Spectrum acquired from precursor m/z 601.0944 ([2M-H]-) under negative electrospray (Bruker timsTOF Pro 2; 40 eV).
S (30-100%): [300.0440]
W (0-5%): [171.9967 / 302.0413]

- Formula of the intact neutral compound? C13H13ClFNO4
- Annotated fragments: 300.0440 C13H12ClFNO4-, 171.9967 C7H4ClFNO-
- how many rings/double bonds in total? 7
- What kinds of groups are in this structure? carboxylic acid; amide; alcohol; benzene ring; piperidine; aryl fluoride; aryl chloride
- Tentative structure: O=C(c1ccc(Cl)cc1F)N1CCC(O)(C(=O)O)CC1
